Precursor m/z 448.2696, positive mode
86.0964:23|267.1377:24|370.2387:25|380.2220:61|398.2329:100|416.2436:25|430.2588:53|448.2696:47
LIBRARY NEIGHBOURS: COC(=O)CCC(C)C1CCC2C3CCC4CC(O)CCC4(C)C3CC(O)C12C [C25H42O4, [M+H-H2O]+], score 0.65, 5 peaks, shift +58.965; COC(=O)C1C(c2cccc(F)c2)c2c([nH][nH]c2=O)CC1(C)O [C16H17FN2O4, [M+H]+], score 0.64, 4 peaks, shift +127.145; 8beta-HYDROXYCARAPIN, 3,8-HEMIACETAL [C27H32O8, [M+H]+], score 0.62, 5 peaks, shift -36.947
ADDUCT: [M+H-H2O]+
FORMULA: C25H39NO7
FRAGMENTS: 430.2588 C25H36NO5+, 398.2329 C24H32NO4+, 380.2220 C24H30NO3+
NEUTRAL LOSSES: H2O (water) to 430.2588
CLASS: Organoheterocyclic compounds > Isoindoles and derivatives > Isoindolines
SMILES: COC1CC(=O)C23C(=O)NC(CC(C)C)C2C(C)=C(C)C(OO)C3C=C(C)CCC(O)C1O
INSTRUMENT: Orbitrap ID-X
COLLISION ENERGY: NCE 20%
